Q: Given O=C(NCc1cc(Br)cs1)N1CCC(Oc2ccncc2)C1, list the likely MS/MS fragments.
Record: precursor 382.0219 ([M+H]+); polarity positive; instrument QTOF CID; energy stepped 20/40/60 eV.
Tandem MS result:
70.0659 / 22; 96.0448 / 100; 125.0717 / 9; 174.9214 / 63; 286.9853 / 58; 382.0232 / 33
Ion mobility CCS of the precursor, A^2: 171.8
